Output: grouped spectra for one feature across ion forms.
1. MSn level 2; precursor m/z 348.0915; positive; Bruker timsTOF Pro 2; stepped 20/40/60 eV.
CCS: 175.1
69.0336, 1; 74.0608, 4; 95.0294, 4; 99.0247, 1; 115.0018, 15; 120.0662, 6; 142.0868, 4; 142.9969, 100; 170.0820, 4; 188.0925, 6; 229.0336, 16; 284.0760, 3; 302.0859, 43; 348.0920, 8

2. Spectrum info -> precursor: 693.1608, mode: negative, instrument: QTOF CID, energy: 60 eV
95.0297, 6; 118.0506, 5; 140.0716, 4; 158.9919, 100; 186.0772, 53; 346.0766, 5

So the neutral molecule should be 347.0842 from 348.0915 as [M+H]+, 347.0840 from 693.1608 as [2M-H]-.
Question: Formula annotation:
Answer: C14H18FNO6S
Question: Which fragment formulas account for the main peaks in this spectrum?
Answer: from the [2M-H]- precursor, 346.0766 C14H17FNO6S-; 186.0772 C8H12NO4-; 158.9919 C6H4FO2S-; 118.0506 C4H8NO3-; 95.0297 C6H4F-
Question: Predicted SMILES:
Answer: CC(CC(=O)NCC(C)(O)C(=O)O)S(=O)(=O)c1ccc(F)cc1
